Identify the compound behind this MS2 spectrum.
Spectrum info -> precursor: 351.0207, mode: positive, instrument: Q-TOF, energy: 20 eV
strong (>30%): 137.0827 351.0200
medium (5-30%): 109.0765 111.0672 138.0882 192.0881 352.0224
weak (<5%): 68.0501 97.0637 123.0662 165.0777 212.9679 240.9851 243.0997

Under [M+H]+, neutral M equals 351.0207 - 1.0073 = 350.0134 Da.
Elemental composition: C12H11BrN6O2, +2.1 ppm, RDBE 10.
Subformula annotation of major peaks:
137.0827 C6H9N4+, loss of C6H3BrN2O2
111.0672 C4H7N4+, loss of C8H5BrN2O2
Cleavage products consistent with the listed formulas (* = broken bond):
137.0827 *C1Cn2cnnc2CN1C
111.0672 *N(C)Cc1nncn1*
Name: 3-(5-bromofuran-2-yl)-5-{7-methyl-5H,6H,7H,8H-[1,2,4]triazolo[4,3-a]pyrazin-6-yl}-1,2,4-oxadiazole; Formula: C12H11BrN6O2; SMILES: Brc1ccc(-c2noc(C3Cn4cnnc4CN3C)n2)o1
